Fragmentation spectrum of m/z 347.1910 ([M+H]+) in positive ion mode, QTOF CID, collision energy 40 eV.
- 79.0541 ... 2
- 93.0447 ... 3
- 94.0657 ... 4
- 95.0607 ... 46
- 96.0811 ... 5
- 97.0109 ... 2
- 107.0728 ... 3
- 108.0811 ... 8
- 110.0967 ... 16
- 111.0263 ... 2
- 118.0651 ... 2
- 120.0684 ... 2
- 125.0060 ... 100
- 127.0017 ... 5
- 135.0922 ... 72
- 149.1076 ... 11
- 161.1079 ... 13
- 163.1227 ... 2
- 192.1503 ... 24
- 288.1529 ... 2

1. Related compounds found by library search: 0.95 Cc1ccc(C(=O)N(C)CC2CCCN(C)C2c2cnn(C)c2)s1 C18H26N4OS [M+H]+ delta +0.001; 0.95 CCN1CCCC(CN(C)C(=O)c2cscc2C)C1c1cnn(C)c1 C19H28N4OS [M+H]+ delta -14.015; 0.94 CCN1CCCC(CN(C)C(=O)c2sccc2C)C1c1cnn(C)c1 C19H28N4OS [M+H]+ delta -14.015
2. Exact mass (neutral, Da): 346.1827
3. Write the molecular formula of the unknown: C18H26N4OS
4. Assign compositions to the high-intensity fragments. 192.1503 C11H18N3+, 161.1079 C10H13N2+, 149.1076 C9H13N2+, 135.0922 C8H11N2+, 125.0060 C6H5OS+, 110.0967 C7H12N+, 108.0811 C7H10N+, 95.0607 C5H7N2+
5. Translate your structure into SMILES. s1cc(C)c(C(=O)N(C)CC2CCCN(C)C2c2cnn(C)c2)c1
6. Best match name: N,4-dimethyl-N-{[(2R,3S)-1-methyl-2-(1-methyl-1H-pyrazol-4-yl)piperidin-3-yl]methyl}thiophene-3-carboxamide
